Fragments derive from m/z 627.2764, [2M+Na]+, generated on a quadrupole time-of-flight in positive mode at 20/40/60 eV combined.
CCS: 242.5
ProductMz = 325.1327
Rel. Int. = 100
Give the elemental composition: C17H19FN2O2
